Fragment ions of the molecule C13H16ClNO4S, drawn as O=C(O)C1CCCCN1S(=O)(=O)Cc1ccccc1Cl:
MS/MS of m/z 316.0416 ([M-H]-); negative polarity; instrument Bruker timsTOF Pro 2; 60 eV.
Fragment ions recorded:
```
128.0711=1.00 "C6H10NO2-"
125.0157=0.27 "C7H6Cl-"
124.0078=0.05 "C2H6NO3S-"
79.9569=0.06 "O3S-"
```
Collision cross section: 166.5
